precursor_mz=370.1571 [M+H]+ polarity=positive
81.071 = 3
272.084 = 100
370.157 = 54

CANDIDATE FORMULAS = C20H20FN3O3 (+2.6 ppm), C12H24F5N3O2S (-3.0 ppm), C13H25FN3O6P (+9.0 ppm), C17H22ClF2N5 (-9.1 ppm); 76 CHNOPSFCl formulas within 10 ppm
FORMULA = C20H20FN3O3
FRAGMENTS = 272.084 C14H11FN3O2+
SMILES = Cc1noc2nc(-c3ccc(F)cc3)cc(C(=O)NC3CCC(O)CC3)c12
INSTRUMENT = Bruker timsTOF Pro 2
COLLISION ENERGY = 20 eV
CCS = 194.7
